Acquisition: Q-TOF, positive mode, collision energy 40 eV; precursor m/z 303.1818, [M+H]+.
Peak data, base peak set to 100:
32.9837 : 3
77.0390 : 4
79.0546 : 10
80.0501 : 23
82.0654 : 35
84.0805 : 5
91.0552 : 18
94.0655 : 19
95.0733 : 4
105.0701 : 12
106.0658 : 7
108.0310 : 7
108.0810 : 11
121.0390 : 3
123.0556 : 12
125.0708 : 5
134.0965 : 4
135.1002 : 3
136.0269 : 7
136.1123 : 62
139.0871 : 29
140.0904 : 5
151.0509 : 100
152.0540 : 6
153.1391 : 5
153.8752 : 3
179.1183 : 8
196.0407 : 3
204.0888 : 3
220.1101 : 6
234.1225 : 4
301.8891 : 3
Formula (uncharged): C16H22N4O2
Suggested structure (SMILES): O=C(Nc1ccc(OC)nc1)NC1CCN(CCC#C)CC1
